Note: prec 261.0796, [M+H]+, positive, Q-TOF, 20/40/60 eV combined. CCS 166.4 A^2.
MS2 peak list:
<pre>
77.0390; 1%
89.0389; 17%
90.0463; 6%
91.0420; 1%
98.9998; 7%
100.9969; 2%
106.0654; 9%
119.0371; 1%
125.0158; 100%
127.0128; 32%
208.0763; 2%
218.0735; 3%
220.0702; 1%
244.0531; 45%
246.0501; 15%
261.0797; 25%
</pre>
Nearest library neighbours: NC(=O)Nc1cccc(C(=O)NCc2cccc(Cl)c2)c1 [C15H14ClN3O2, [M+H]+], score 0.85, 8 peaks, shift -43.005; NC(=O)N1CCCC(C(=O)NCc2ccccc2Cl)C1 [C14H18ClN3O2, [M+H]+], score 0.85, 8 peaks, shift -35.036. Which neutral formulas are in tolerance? C9H10F2N4O3 (+0.9 ppm), C14H13ClN2O (+2.6 ppm), C9H13ClF4N2 (+7.6 ppm), C10H19Cl2FO2 (-8.8 ppm); 30 CHNOPSFCl formulas within 10 ppm. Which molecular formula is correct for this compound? C14H13ClN2O. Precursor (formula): C14H14ClN2O+. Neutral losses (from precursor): H3N (ammonia) to 244.0531; CHNO (isocyanic acid) to 218.0735. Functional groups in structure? amide; aniline nitrogen; benzene ring; aryl chloride. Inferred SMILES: NC(=O)c1ccc(NCc2ccc(Cl)cc2)cc1.
